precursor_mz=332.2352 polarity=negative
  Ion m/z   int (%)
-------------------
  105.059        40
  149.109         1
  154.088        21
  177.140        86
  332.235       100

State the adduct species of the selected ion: [M-H]-
Identify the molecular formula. C19H31N3O2
What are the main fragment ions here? 177.140 C11H17N2-; 154.088 C8H12NO2-; 105.059 C7H7N-
Structure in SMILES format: CCN(CC)Cc1cccc(NC(=O)C(C)NC(=O)C(C)(C)C)c1
Which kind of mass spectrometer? Bruker timsTOF Pro 2
Collision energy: stepped 20/40/60 eV
Collision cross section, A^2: 195.5
